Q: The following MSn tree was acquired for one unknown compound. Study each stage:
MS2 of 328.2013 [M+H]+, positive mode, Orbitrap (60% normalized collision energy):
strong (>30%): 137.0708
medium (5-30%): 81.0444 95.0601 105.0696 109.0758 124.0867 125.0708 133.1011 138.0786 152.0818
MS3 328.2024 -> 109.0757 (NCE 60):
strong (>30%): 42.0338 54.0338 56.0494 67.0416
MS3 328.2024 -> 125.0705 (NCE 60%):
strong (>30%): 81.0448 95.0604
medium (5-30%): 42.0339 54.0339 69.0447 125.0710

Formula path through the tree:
C19H26N3O2+ -(C13H17NO2)-> C6H9N2+
C19H26N3O2+ -(C13H17NO)-> C6H9N2O+
{"formula": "C19H25N3O2", "smiles": "CC(C)c1ccc(CCC(=O)NCc2cnc3n2CCOC3)cc1", "name": "N-({5H,6H,8H-imidazo[2,1-c][1,4]oxazin-3-yl}methyl)-3-[4-(propan-2-yl)phenyl]propanamide"}
